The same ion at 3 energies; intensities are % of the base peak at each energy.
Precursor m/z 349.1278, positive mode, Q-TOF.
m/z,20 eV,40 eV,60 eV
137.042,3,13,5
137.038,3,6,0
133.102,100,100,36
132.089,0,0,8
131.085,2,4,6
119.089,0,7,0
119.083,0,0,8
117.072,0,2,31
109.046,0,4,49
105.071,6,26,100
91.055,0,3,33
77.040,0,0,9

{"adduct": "[M+H]+", "fragments": "137.042 C8H9S+, 109.046 C7H6F+", "formula": "C19H21FO3S", "smiles": "CC(C)c1ccc(CS(=O)Cc2cc(F)cc3c2OCOC3)cc1"}
